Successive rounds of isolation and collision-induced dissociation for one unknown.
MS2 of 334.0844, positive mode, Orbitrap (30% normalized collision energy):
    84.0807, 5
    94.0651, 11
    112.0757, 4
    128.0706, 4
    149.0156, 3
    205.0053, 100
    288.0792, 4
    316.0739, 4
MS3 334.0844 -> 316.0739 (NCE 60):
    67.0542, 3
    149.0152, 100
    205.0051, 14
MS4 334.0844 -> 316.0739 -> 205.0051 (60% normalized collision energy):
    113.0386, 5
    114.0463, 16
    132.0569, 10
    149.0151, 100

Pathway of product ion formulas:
C17H17ClNO4+ -(H2O)-> C17H15ClNO3+ -(C6H9NO)-> C11H6ClO2+
- Ionized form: [M+H]+
- Deduce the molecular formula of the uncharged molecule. C17H16ClNO4
- Structure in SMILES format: O=C(O)C1CCCN(C(=O)c2ccc(-c3ccccc3Cl)o2)C1
- Annotated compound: 1-[5-(2-chlorophenyl)furan-2-carbonyl]piperidine-3-carboxylic acid
